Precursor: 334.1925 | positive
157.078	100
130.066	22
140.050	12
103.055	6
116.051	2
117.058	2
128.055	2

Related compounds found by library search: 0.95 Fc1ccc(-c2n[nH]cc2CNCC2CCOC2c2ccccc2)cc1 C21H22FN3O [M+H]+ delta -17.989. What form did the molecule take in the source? [M+H]+. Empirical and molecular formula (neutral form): C21H23N3O. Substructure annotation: secondary amine, benzene ring, pyrazole. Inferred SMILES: c1ccc(-c2n[nH]cc2CNCC2CCOC2c2ccccc2)cc1. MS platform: Bruker timsTOF Pro 2. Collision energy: stepped 20/40/60 eV.
